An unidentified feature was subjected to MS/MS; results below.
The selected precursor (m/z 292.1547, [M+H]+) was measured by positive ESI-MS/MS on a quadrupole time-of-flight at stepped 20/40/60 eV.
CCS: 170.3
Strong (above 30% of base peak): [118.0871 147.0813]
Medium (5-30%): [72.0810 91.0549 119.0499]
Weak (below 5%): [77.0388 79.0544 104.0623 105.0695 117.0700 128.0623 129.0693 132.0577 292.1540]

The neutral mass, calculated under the [M+H]+ assumption, is 292.1547 - 1.0073 = 291.1474 Da.
We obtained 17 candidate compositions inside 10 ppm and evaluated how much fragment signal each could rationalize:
C9H21N7O2S -1.1 ppm, 47%
C16H21NO4 +1.3 ppm, 97%
C9H18FN7O3 +6.6 ppm, 90%
C14H18FN5O -7.3 ppm, 71%
Since C16H21NO4 explains more fragment intensity than any rival, it was chosen (+1.3 ppm, RDBE 7).
Fragment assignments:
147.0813 C10H11O+, loss of C6H11NO3
119.0499 C8H7O+, loss of C8H15NO3
118.0871 C5H12NO2+, loss of C11H10O2
91.0549 C7H7+, loss of C9H15NO4; benzyl/tropylium
72.0810 C4H10N+, loss of C12H12O4
Fragments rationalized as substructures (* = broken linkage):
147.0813 *Cc1ccc2c(c1)CCCO2
118.0871 *N(CC)C(C)C(=O)O
72.0810 *C(C)N(*)CC
Our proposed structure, C1COc2ccc(CC(=O)N(CC)C(C)C(=O)O)cc2C1, matches the formula C16H21NO4.
Similar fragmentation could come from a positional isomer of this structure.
